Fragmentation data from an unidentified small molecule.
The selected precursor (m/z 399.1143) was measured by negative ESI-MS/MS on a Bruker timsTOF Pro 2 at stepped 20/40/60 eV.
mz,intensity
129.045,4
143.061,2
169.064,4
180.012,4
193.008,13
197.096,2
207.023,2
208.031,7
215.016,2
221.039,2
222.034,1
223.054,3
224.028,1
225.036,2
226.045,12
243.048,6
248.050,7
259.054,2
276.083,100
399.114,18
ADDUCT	[M-H]-
NEUTRAL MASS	400.1205
PRECURSOR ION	C19H19N4O4S-
FRAGMENTS	276.083 C13H14N3O2S-; 248.050 C11H10N3O2S-; 226.045 C12H8N3S-; 208.031 C9H8N2O2S-; 193.008 C8H5N2O2S-
FORMULA	C19H20N4O4S
RDBE	12
GROUPS	amide, aniline nitrogen, benzene ring, pyrrolidine, furan, pyrimidine
NAME	N-[(furan-2-yl)methyl]-1-(6-methanesulfonylquinazolin-4-yl)pyrrolidine-2-carboxamide
SMILES	CS(=O)(=O)c1ccc2ncnc(N3CCCC3C(=O)NCc3ccco3)c2c1
